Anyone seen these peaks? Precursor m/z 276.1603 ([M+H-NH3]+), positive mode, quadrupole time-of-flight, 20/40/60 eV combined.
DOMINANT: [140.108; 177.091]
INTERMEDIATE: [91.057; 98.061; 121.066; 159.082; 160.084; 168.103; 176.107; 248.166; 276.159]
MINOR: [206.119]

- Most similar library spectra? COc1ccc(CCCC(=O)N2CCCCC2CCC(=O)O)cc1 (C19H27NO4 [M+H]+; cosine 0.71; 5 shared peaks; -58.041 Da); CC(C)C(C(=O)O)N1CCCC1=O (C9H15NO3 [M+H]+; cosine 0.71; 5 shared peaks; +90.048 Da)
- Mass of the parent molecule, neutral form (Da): 292.1787
- What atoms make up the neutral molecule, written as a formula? C16H24N2O3
- Main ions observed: 248.166 C15H22NO2+, 177.091 C11H13O2+, 159.082 C11H11O+, 140.108 C8H14NO+, 121.066 C8H9O+
- Propose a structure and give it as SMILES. Cc1ccccc1OCCCC(=O)NCC(C)(C)C(N)=O
